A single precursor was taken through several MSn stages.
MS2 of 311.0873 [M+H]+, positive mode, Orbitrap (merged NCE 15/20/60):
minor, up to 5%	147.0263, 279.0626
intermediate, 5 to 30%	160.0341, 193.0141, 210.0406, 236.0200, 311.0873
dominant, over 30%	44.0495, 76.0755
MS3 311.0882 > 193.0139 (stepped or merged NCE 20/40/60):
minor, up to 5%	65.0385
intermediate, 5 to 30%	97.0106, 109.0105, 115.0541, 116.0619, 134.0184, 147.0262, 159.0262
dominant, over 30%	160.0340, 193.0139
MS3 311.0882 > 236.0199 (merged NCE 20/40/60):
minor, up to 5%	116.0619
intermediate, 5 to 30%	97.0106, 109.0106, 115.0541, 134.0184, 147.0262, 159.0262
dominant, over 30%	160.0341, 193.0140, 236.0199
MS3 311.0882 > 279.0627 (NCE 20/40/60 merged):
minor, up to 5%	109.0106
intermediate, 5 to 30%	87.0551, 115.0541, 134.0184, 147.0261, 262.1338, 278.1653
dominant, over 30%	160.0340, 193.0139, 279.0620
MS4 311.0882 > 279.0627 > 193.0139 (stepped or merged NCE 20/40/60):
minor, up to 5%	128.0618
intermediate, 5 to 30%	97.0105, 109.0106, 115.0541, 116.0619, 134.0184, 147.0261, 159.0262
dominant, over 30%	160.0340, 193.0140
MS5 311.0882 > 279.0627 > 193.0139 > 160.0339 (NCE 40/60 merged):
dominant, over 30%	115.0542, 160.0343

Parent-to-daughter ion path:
C14H19N2O2S2+ -(C4H10N2O2)-> C10H9S2+
C14H19N2O2S2+ -(C3H9NO)-> C11H10NOS2+
C14H19N2O2S2+ -(CH4O)-> C13H15N2OS2+ -(C3H6N2O)-> C10H9S2+ -(HS)-> C10H8S+
Formula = C14H18N2O2S2
Smiles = COCCNC(=O)NCCc1ccc(-c2cccs2)s1
